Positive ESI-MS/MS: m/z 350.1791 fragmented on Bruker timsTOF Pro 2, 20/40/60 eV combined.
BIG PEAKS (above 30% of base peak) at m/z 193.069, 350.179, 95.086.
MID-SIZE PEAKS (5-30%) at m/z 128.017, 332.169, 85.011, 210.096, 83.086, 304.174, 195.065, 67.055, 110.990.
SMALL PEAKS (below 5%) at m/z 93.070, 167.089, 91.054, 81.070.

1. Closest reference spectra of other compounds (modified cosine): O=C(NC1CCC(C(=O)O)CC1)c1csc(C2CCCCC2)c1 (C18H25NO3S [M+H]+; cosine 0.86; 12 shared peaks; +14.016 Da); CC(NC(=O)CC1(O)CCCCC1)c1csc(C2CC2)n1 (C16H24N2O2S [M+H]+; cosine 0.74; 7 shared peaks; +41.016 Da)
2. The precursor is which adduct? [M+H]+
3. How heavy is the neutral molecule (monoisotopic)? 349.1712
4. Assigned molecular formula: C19H27NO3S
5. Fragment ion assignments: 332.169 C19H26NO2S+; 193.069 C11H13OS+; 128.017 C5H6NOS+; 95.086 C7H11+; 85.011 C4H5S+
6. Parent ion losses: H2O (water) to 332.169
7. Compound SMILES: C1CCCC(c2cc(C(=O)NC3CCCC(C(=O)O)CC3)cs2)C1
